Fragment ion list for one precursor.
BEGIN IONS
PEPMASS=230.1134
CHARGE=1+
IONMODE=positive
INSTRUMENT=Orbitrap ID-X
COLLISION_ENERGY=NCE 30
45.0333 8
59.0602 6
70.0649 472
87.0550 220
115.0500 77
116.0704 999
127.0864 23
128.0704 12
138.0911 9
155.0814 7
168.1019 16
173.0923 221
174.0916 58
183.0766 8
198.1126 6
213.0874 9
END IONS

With [M+H]+ as the ion type, we get M = 230.1134 - 1.0073 = 229.1061.
Candidates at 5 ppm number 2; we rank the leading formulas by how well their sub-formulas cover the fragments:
C9H15N3O4 -0.6 ppm, 97%
C7H17F2N3OS +0.4 ppm, 33%
A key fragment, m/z 116.0704, matches C5H10NO2+ derived from C9H15N3O4 and has no counterpart in C7H17F2N3OS.
The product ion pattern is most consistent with C9H15N3O4 (mass error -0.6 ppm, RDBE 4).
Fragment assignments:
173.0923 C7H13N2O3+, loss of C2H3NO
116.0704 C5H10NO2+, loss of C4H6N2O2
115.0500 C4H7N2O2+, loss of C5H9NO2
87.0550 C3H7N2O+, loss of C6H9NO3
70.0649 C4H8N+, loss of C5H8N2O4; pyrrolinium (proline/pyrrolidine immonium)
Class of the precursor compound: Organic acids and derivatives > Carboxylic acids and derivatives > Amino acids, peptides, and analogues
Output: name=H-Gly-Gly-Pro-OH; formula=C9H15N3O4; smiles=C1CCC(C(=O)O)N1C(=O)CNC(=O)CN
